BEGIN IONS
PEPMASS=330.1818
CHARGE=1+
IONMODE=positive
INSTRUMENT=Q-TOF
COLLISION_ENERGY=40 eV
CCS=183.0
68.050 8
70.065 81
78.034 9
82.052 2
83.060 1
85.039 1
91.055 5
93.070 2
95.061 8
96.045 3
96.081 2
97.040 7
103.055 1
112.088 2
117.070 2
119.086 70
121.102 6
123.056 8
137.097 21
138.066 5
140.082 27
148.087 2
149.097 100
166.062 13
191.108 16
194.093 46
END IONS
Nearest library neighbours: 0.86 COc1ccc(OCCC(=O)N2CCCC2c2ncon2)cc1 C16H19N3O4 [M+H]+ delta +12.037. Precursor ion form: [M+H]+. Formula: C18H23N3O3. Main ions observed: 194.093 C9H12N3O2+, 191.108 C12H15O2+, 166.062 C7H8N3O2+, 149.097 C10H13O+, 140.082 C6H10N3O+, 137.097 C9H13O+, 119.086 C9H11+, 70.065 C4H8N+. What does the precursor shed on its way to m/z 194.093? C9H12O. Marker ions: 70.065 = pyrrolinium (proline/pyrrolidine immonium). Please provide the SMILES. c1(C)cc(C)cc(OCCC(=O)N2CCCC2c2ncon2)c1C.
